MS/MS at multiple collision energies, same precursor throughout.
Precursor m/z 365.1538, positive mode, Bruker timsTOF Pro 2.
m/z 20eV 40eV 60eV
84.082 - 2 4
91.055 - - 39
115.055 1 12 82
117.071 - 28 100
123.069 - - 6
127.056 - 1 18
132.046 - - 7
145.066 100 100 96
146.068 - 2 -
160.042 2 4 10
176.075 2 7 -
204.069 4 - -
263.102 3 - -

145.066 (C10H9O+) is most intense at low collision energy but is overtaken by 117.071 (C9H9+) at high collision energy.
{"adduct": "[M+H]+", "fragments": "145.066 C10H9O+, 117.071 C9H9+, 115.055 C9H7+, 91.055 C7H7+", "formula": "C18H24N2O4S", "smiles": "O=S(=O)(CC)N1CCC(C(=O)NC(C)c2cc3ccccc3o2)CC1"}
